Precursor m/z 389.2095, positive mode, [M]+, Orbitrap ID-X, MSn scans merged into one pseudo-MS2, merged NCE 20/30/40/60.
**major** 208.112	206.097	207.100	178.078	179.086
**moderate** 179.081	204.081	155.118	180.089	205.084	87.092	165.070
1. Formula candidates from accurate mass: C24H27N3O2 (-0.7 ppm), C21H31ClF3N (+0.9 ppm), C17H27N9S (-2.5 ppm); 29 CHNOPSFCl formulas within 5 ppm
2. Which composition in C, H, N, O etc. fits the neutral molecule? C24H27N3O2
3. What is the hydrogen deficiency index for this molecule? 13
4. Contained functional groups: amide, aniline nitrogen, benzene ring, piperazine
5. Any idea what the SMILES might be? O=C(C(c1ccccc1)N1CCc2ccccc21)N1CCN(C(=O)C2CC2)CC1
